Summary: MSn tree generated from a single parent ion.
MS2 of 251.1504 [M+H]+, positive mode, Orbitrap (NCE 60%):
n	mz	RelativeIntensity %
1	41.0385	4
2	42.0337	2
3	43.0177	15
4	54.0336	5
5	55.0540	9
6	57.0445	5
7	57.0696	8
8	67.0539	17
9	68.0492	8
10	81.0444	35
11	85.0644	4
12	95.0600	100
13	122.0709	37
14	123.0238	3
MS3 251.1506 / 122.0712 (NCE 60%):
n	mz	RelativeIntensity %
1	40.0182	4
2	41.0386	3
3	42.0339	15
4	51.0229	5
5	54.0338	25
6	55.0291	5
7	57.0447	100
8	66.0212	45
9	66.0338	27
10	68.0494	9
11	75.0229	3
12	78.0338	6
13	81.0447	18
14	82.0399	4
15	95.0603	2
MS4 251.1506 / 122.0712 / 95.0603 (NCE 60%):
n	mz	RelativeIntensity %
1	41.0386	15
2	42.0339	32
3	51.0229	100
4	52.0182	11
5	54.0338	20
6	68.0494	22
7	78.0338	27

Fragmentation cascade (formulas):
C12H19N4O2+, minus C6H11NO2 gives C6H8N3+, minus CHN gives C5H7N2+
So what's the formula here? C12H18N4O2. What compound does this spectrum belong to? 6-methyl-2-(methylamino)-N-[(oxolan-2-yl)methyl]pyrimidine-4-carboxamide. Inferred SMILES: CNc1nc(C)cc(C(=O)NCC2CCCO2)n1.
